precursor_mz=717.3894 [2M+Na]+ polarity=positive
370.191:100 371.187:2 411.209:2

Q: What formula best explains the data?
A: C19H26FN3O2
Q: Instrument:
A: Bruker timsTOF Pro 2
Q: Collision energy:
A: 20 eV
Q: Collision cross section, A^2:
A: 261.1
